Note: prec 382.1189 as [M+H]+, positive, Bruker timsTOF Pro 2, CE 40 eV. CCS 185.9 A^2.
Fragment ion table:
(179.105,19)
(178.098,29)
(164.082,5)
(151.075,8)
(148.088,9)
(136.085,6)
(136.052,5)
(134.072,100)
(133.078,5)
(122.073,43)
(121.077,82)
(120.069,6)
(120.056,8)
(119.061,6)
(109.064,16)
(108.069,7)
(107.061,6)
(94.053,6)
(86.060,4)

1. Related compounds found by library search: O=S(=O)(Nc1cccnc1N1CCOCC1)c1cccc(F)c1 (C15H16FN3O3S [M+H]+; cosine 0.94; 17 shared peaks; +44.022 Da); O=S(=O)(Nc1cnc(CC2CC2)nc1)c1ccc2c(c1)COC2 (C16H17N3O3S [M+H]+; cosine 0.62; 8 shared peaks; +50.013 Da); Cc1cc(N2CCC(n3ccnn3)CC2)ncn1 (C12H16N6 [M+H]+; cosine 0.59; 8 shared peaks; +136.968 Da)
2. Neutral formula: C15H19N5O5S
3. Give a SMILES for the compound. c1ccnc(N2CCOCC2)c1NS(=O)(=O)c1cn(C)c(=O)n(C)c1=O
4. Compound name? 1,3-dimethyl-N-[2-(morpholin-4-yl)pyridin-3-yl]-2,4-dioxo-1,2,3,4-tetrahydropyrimidine-5-sulfonamide
